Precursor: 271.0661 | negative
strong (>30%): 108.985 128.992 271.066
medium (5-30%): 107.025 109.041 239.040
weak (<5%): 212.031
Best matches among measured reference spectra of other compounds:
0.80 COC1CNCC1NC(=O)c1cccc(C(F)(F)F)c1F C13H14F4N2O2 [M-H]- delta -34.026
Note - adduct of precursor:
[M-H]-
Composition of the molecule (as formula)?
C12H14ClFN2O2
Which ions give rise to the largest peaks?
239.040 C11H9ClFN2O-, 128.992 C6H3ClF-, 109.041 C5H5N2O-, 108.985 C6H2Cl-, 107.025 C5H3N2O-
Double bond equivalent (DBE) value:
6
Contained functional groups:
amide, methoxy, secondary amine, benzene ring, pyrrolidine, aryl fluoride, aryl chloride
Structure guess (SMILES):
N1CC(NC(=O)c2ccc(Cl)c(F)c2)C(OC)C1
Which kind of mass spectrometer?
Bruker timsTOF Pro 2
CE:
20/40/60 eV combined
CCS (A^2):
160.0
